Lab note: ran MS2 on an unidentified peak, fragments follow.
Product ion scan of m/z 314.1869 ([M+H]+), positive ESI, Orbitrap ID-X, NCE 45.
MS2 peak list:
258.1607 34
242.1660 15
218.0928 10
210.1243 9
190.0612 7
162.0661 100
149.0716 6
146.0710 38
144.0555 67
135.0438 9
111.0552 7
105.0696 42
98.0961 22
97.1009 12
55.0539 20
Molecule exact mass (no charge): 313.1790
Composition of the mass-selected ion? C18H24N3O2+
What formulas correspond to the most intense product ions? 162.0661 C8H8N3O+, 144.0555 C8H6N3+, 105.0696 C8H9+
Which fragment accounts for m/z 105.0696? C8H9+
Which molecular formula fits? C18H23N3O2
SMILES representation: CCOc1ncccc1CN(C)C(=O)NCCc1ccccc1
Any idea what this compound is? 3-[(2-ETHOXYPYRIDIN-3-YL)METHYL]-3-METHYL-1-(2-PHENYLETHYL)UREA
